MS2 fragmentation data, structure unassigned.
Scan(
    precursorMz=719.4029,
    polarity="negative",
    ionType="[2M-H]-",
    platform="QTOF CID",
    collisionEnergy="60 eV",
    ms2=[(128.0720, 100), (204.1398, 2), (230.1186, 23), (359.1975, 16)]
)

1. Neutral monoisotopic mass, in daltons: 360.2049
2. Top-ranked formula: C20H28N2O4
3. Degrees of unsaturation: 8
4. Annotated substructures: carboxylic acid, amide, benzene ring, piperidine
5. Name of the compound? 1-{2-[4-(3,3-dimethylbutanamido)phenyl]acetyl}piperidine-3-carboxylic acid
6. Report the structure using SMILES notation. CC(C)(C)CC(=O)Nc1ccc(CC(=O)N2CCCC(C(=O)O)C2)cc1
